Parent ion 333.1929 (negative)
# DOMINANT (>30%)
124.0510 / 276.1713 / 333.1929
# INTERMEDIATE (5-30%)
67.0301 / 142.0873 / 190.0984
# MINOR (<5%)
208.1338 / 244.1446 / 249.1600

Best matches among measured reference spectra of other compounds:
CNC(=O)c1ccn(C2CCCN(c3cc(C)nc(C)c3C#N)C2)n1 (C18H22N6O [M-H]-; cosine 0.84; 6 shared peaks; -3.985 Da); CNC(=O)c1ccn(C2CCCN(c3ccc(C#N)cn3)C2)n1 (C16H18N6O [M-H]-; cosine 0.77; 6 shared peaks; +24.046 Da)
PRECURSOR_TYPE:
[M-H]-
Based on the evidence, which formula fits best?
C17H26N4O3
Key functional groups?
amide; methoxy; piperidine; pyrazole
Annotation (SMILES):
CNC(=O)c1ccn(C2CCCN(C(=O)C3(COC)CCC3)C2)n1
Name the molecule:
1-{1-[1-(methoxymethyl)cyclobutanecarbonyl]piperidin-3-yl}-N-methyl-1H-pyrazole-3-carboxamide
Instrument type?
Bruker timsTOF Pro 2
Collision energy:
20 eV
Collision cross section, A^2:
180.7
